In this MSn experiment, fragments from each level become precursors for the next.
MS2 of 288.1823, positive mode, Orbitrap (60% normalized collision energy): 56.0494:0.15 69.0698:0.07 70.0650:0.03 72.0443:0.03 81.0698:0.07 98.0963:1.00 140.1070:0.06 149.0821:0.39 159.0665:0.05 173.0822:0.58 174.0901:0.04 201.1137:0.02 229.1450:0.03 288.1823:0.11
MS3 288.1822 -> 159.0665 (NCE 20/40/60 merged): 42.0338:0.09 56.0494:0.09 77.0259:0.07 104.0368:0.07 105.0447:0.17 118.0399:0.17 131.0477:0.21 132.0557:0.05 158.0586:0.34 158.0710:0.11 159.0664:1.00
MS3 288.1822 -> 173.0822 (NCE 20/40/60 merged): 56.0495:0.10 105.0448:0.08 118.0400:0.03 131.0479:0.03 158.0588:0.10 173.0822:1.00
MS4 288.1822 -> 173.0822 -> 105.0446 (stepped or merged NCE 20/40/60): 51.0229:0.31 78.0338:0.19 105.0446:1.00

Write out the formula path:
C15H22N5O+ -(C7H15NO)-> C8H7N4+
C15H22N5O+ -(C6H13NO)-> C9H9N4+
1. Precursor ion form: [M+H]+
2. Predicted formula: C15H21N5O
3. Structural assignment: C(C)(=O)N1CCC(C)C(N(C)c2ncnc3[nH]ccc23)C1
